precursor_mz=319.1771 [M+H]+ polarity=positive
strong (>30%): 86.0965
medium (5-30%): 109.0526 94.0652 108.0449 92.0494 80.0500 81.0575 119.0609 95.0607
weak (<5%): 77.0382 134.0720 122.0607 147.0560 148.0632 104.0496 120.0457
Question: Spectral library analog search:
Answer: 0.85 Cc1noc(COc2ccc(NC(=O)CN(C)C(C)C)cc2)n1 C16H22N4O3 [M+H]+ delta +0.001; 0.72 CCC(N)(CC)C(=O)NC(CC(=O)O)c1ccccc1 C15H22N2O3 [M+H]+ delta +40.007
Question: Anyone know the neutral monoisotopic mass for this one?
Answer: 318.1692
Question: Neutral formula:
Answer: C16H22N4O3
Question: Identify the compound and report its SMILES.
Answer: Cc1nc(COc2ccc(NC(=O)CN(C)C(C)C)cc2)no1
Question: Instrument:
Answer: Bruker timsTOF Pro 2
Question: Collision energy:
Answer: 60 eV
Question: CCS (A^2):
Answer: 182.9
